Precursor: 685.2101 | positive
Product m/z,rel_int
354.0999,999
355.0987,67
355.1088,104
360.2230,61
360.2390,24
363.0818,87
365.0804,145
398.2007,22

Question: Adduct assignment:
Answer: [2M+Na]+
Question: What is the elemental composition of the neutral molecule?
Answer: C15H17N5O2S
Question: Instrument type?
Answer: Bruker timsTOF Pro 2
Question: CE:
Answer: 40 eV
Question: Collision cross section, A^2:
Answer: 258.6
